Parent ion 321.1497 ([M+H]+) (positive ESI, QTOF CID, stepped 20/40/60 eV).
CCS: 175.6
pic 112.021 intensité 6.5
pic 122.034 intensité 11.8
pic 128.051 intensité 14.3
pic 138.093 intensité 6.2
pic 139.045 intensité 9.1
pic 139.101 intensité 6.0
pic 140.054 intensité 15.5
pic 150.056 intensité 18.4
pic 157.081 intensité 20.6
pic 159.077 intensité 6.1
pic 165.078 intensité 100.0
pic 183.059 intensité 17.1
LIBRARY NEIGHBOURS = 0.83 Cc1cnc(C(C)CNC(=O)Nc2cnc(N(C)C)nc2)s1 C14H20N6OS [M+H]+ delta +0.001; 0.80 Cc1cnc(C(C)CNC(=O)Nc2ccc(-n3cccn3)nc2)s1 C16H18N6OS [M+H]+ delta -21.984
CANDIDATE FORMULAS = C14H20N6OS (+1.5 ppm), C15H22F2O5 (-3.5 ppm), C16H29ClS2 (+7.8 ppm); 41 CHNOPSFCl formulas within 10 ppm
FORMULA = C14H20N6OS
NAME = 1-[2-(dimethylamino)pyrimidin-5-yl]-3-[2-(4-methyl-1,3-thiazol-2-yl)propyl]urea
SMILES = Cc1csc(C(C)CNC(=O)Nc2cnc(N(C)C)nc2)n1
